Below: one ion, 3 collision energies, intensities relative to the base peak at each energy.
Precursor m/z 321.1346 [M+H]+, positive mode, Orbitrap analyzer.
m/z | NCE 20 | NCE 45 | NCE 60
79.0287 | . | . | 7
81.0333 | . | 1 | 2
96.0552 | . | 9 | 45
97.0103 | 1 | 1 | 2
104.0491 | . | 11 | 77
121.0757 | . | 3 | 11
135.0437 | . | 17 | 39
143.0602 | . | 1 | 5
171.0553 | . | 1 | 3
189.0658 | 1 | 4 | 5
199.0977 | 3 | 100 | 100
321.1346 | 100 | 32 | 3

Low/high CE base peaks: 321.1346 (C18H17N4O2+) / 199.0977 (C11H11N4+).
State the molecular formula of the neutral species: C18H16N4O2
Structure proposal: Nc1nc(-c2ccccc2)nc(N)c1Cc1ccc2c(c1)OCO2
